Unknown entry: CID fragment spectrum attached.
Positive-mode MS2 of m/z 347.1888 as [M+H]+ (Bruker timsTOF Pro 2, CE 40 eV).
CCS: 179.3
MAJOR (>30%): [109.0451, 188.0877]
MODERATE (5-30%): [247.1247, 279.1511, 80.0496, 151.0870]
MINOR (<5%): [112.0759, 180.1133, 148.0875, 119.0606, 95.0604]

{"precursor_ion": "C18H24FN4O2+", "diagnostic_ions": "109.0451 = fluorobenzyl", "formula": "C18H23FN4O2", "smiles": "COC1CC(c2ncc[nH]2)N(CC(=O)N(C)Cc2ccccc2F)C1"}
